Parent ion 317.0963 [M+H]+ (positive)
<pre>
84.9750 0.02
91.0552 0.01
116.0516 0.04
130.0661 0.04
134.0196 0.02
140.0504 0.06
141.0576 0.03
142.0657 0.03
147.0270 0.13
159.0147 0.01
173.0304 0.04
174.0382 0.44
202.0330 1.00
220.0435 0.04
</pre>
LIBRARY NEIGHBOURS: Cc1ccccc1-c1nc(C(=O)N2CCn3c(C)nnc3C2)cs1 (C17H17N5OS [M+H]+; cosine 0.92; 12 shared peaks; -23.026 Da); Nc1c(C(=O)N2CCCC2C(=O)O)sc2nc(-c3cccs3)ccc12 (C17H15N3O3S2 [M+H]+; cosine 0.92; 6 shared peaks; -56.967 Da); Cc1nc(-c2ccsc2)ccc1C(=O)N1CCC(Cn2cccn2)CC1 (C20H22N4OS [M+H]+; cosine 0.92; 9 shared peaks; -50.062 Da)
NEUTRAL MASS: 316.0882
CANDIDATE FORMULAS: C12H19ClF2O5 (+0.4 ppm), C9H16N8OS2 (+0.6 ppm), C16H16N2O3S (+2.7 ppm); 64 CHNOPSFCl formulas within 10 ppm
FORMULA: C16H16N2O3S
SMILES: Cc1ccccc1-c1nc(C(=O)N(CC(=O)O)C2CC2)cs1
INSTRUMENT: Bruker timsTOF Pro 2
COLLISION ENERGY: 40 eV
CCS: 173.0
